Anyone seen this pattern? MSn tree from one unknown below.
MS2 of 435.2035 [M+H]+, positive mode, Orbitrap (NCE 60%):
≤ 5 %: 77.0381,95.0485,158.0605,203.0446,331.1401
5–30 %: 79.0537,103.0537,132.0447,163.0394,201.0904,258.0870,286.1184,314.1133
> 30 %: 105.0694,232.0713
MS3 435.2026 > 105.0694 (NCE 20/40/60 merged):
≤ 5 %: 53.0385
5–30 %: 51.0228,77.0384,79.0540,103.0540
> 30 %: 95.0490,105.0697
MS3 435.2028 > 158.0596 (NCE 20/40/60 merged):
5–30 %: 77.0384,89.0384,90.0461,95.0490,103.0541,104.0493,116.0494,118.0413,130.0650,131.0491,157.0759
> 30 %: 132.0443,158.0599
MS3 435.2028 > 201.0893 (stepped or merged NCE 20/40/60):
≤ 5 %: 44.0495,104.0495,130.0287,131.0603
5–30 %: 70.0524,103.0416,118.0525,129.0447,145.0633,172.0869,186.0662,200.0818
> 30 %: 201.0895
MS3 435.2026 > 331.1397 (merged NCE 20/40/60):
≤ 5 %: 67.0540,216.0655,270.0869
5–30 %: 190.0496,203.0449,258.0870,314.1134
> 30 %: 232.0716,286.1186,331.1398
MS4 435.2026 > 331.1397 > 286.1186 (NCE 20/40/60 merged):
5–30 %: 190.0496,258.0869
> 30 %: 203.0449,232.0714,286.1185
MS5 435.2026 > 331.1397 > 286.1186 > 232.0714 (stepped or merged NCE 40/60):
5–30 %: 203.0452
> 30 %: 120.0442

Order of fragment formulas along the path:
C24H27N4O4+ -(C16H18N4O4)-> C8H9+
C24H27N4O4+ -(C13H16NO3)-> C11H11N3O+
C24H27N4O4+ -(C8H8)-> C16H19N4O4+ -(CH3NO)-> C15H16N3O3+ -(C4H6)-> C11H10N3O3+
- Which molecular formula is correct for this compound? C24H26N4O4
- Canonical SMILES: c1cc(C(=O)OC)cc2nc(N3CCC(C(N)=O)CC3)n(CCc3ccccc3)c(=O)c12
- Molecule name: METHYL 2-(4-CARBAMOYLPIPERIDIN-1-YL)-4-OXO-3-(2-PHENYLETHYL)-3,4-DIHYDROQUINAZOLINE-7-CARBOXYLATE
